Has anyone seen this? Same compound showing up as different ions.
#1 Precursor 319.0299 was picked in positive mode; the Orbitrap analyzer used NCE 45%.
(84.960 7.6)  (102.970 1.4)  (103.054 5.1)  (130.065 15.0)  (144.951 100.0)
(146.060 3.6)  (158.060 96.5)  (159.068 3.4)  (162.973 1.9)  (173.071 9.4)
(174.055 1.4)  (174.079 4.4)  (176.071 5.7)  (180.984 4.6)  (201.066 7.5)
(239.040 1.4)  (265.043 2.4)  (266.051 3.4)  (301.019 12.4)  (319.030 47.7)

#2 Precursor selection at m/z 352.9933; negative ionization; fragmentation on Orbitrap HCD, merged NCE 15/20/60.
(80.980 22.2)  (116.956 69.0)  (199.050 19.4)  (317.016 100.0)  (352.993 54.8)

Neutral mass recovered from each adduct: 318.0226 from 319.0299 as [M+H]+, 318.0239 from 352.9933 as [M+Cl]-.
Assigned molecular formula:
C15H11ClN2O2S
Which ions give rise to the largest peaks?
from the [M+Cl]- precursor, 317.016 C15H10ClN2O2S-
Q: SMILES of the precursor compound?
O=C(NCc1cncc(-c2ccoc2)c1)c1ccc(Cl)s1
